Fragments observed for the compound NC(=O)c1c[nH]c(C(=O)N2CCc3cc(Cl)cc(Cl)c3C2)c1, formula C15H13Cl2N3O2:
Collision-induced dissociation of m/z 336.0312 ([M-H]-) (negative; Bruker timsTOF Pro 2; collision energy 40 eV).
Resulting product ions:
- Mid-size peaks (5-30%): 91.0294, 94.0298, 128.0501, 136.0276, 152.0477, 183.9734, 250.0580, 264.0778, 282.0432, 285.0303, 309.0191, 336.0348
- Big peaks (>30%): 108.0321, 109.0403, 134.0355, 164.0272, 164.0464, 200.0038, 275.0159, 318.0212
Collision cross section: 179.5
